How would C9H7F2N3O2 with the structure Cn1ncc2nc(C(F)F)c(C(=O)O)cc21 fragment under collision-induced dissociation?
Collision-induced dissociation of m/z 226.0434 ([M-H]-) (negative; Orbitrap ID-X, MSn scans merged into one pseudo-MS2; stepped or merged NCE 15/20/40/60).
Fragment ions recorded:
87.0114,0.066
88.0192,0.040
113.0145,0.053 C7HN2-
114.0223,0.044 C7H2N2-
115.0301,0.079 C7H3N2-
140.0253,0.187 C8H2N3-
141.0331,0.195 C8H3N3-
142.0410,0.166 C8H4N3-
161.0394,0.143 C8H4FN3-
162.0468,1.000 C8H5FN3-
182.0530,0.573 C8H6F2N3-
226.0429,0.082 C9H6F2N3O2-
